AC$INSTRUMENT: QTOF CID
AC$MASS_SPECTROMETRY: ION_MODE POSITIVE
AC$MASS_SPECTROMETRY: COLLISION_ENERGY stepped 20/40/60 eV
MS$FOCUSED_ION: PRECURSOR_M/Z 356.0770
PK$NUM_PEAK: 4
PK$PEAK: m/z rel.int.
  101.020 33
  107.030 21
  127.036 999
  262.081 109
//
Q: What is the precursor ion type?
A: [M+H]+
Q: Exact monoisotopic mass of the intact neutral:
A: 355.0690
Q: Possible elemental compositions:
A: C16H15F2NO4S (+2.1 ppm), C12H14N5O6P (+4.4 ppm), C9H16ClFN7O3P (-7.8 ppm); 112 CHNOPSFCl formulas within 10 ppm
Q: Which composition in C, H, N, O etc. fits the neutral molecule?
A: C16H15F2NO4S
Q: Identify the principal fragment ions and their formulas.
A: 127.036 C7H5F2+
Q: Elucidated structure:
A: CN(Cc1ccc(F)c(F)c1)S(=O)(=O)c1ccc2c(c1)OCCO2
Q: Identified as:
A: N-[(3,4-difluorophenyl)methyl]-N-methyl-2,3-dihydro-1,4-benzodioxine-6-sulfonamide
